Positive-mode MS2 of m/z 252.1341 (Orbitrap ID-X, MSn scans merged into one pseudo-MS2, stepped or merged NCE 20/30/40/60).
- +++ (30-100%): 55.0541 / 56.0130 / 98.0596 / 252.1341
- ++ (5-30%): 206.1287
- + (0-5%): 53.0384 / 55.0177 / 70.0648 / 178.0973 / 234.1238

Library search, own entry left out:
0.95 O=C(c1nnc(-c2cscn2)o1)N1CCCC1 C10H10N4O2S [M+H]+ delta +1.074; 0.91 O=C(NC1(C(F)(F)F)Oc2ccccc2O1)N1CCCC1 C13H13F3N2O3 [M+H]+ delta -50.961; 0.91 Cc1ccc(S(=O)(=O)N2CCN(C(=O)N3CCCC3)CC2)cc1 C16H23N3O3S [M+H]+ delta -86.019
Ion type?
[M+H]+
What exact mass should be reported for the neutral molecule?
251.1270
Elemental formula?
C12H17N3O3
Which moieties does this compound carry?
amide; pyrrolidine
2D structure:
O=C(c1nnc(C2CCOCC2)o1)N1CCCC1
